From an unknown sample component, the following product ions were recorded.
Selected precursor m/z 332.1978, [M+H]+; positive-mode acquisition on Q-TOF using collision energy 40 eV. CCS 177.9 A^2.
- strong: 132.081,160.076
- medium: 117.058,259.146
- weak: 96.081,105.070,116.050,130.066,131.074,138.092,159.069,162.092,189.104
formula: C18H25N3O3
groups: amide, alcohol, pyridine, piperidine
smiles: CNC(=O)CC1(O)CCCN(C(=O)c2ccc(C)nc2C2CC2)C1
